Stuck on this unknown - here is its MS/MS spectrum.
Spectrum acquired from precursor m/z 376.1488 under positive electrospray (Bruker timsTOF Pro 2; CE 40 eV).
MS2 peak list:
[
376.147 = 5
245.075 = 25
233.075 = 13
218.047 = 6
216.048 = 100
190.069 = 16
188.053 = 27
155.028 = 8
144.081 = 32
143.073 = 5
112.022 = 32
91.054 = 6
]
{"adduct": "[M+H]+", "neutral_mass": "375.1405", "fragments": "245.075 C13H13N2OS+, 216.048 C12H10NOS+, 188.053 C11H10NS+, 144.081 C10H10N+, 112.022 C5H6NS+", "diagnostic_ions": "91.054 = benzyl/tropylium", "formula": "C22H21N3OS", "rdbe": "14", "groups": "amide, benzene ring, indole, thiazole", "name": "2-benzyl-N-[2-(1H-indol-3-yl)ethyl]-4-methyl-1,3-thiazole-5-carboxamide", "smiles": "Cc1nc(Cc2ccccc2)sc1C(=O)NCCc1c[nH]c2ccccc12"}
